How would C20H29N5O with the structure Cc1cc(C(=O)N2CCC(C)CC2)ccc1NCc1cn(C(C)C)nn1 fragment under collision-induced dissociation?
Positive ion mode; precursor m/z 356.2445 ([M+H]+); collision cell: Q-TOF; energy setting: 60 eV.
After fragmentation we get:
77.039 116
79.055 135
80.050 160
81.058 68
91.055 32
94.065 35
106.065 442
115.055 66
116.050 30
117.058 45
134.060 999
142.065 69
143.072 81
144.081 41
186.116 37
